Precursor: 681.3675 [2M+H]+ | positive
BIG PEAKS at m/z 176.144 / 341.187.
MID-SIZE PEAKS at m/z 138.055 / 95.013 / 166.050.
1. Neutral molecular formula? C20H24N2O3
2. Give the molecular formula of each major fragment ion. 341.187 C20H25N2O3+, 176.144 C12H18N+, 166.050 C8H8NO3+, 138.055 C7H8NO2+, 95.013 C5H3O2+
3. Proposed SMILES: CC(NC(=O)c1ccoc1)C(=O)N1CC(C(C)(C)C)c2ccccc21
4. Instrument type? Bruker timsTOF Pro 2
5. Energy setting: stepped 20/40/60 eV
6. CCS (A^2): 248.9
